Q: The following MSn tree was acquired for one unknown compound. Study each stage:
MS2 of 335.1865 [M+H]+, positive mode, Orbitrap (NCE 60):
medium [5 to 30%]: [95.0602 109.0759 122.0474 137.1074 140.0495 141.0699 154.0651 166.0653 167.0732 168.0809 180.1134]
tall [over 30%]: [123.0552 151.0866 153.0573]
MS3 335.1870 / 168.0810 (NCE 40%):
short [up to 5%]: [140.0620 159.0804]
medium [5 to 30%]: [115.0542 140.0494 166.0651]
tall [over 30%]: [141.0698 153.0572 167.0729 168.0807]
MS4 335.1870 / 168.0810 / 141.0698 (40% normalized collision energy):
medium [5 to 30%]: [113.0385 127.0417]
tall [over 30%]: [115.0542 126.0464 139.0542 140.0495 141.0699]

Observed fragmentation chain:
C20H23N4O+, minus C8H13N3O gives C12H10N+, minus CHN gives C11H9+
- Top-ranked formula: C20H22N4O
- Write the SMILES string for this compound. Cc1c(C(=O)N2CC=C(c3ccc(C#N)cc3)CC2)c(C)nn1CC
